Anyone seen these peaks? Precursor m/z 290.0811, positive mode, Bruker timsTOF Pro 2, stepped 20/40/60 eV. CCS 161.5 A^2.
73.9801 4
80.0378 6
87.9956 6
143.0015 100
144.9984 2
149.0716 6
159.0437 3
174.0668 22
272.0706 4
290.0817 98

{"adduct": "[M+H]+", "candidate_formulas": "C13H12ClN5O (+2.7 ppm), C8H12FN7O2S (-6.6 ppm), C9H16N5O2PS (-8.3 ppm); 47 CHNOPSFCl formulas within 10 ppm", "formula": "C13H12ClN5O", "fragments": "272.0706 C13H11ClN5+; 174.0668 C9H8N3O+; 143.0015 C5H4ClN2O+; 80.0378 C4H4N2+", "groups": "amide; benzene ring; imidazole; pyrazole; aryl chloride", "smiles": "c1(NC(=O)c2c(Cl)cnn2C)nc2ccccc2n1C"}
